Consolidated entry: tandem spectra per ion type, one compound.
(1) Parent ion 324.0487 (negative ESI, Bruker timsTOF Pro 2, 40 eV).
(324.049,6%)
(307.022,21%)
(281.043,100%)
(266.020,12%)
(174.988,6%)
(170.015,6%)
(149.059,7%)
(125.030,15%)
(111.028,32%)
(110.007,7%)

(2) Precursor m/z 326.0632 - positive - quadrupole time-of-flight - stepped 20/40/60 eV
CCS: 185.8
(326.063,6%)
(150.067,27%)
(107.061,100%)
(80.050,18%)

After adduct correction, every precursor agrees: 325.0560 from 324.0487 as [M-H]-, 325.0559 from 326.0632 as [M+H]+.
Question: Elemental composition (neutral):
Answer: C13H15N3O3S2
Question: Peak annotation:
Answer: from the [M+H]+ precursor, 150.067 C7H8N3O+; 107.061 C6H7N2+
Question: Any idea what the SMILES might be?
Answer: O=S(=O)(Nc1ccc(NC(N)=O)cc1)c1ccc(CC)s1
